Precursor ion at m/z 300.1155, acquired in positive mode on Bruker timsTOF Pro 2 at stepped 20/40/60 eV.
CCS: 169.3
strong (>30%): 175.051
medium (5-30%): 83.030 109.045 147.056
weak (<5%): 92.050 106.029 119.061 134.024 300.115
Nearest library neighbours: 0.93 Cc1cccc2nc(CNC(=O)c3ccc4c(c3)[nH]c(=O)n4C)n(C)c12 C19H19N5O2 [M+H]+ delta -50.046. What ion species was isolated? [M+H]+. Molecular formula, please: C16H14FN3O2. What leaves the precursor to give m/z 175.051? C7H8FN. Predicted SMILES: Cn1cc(C(=O)NCc2cccc(F)c2)c(-c2ccoc2)n1. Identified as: N-[(3-fluorophenyl)methyl]-3-(furan-3-yl)-1-methyl-1H-pyrazole-4-carboxamide.
